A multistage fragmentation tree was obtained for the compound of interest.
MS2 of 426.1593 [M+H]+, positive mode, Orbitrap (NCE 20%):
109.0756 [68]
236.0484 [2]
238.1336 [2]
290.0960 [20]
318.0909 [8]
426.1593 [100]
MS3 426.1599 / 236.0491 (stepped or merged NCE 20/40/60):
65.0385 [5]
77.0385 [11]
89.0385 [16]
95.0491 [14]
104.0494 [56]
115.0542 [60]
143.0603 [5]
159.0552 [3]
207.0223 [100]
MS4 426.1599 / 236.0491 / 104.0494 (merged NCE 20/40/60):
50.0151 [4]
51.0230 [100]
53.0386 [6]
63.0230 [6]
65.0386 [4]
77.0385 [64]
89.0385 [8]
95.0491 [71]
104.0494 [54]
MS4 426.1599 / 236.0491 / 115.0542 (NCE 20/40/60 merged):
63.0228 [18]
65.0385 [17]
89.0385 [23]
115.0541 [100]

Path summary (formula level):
C21H24N5O3S+, minus C11H14N2O gives C10H10N3O2S+
Provide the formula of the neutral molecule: C21H23N5O3S. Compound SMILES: Cc1ccc(NC(=O)C2CCCN(S(=O)(=O)c3cnn(-c4ccccc4)c3)C2)nc1.
